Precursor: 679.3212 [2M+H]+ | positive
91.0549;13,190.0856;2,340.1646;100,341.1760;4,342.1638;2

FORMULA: C19H21N3O3
FRAGMENTS: 340.1646 C19H22N3O3+; 91.0549 C7H7+
DIAGNOSTIC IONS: 91.0549 = benzyl/tropylium
SMILES: O=C(NCCc1cccnc1)C1COCC(=O)N1Cc1ccccc1
INSTRUMENT: Bruker timsTOF Pro 2
COLLISION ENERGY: stepped 20/40/60 eV
